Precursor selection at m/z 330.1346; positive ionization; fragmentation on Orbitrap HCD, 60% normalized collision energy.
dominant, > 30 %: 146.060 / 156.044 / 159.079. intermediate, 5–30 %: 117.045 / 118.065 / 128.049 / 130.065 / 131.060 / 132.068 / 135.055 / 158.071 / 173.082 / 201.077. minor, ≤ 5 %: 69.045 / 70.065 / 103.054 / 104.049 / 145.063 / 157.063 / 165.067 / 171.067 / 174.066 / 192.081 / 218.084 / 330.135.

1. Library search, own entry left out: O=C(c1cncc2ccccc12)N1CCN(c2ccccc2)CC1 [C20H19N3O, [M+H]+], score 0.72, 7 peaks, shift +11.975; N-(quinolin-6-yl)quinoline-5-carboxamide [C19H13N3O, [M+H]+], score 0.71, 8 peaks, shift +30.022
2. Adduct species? [M+H]+
3. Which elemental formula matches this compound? C19H15N5O
4. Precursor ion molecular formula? C19H16N5O+
5. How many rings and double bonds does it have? 15
6. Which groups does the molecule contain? amide, benzene ring, pyridine, imidazole
7. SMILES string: n1ccc(CNC(=O)c2cncc3ccccc23)cc1-n1ccnc1
